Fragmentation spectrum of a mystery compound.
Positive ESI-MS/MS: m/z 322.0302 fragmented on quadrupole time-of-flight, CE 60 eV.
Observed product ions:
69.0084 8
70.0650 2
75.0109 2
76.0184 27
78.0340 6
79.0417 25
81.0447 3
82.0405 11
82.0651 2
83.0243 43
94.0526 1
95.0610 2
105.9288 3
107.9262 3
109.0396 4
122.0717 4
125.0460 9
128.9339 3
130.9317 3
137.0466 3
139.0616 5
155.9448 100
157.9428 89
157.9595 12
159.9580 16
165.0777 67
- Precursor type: [M+H]+
- what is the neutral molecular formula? C12H12BrN5O
- Which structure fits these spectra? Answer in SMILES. Cn1c(NC(=O)c2ccc(Br)cn2)nnc1C1CC1
- Compound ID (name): 5-bromo-N-(5-cyclopropyl-4-methyl-4H-1,2,4-triazol-3-yl)pyridine-2-carboxamide
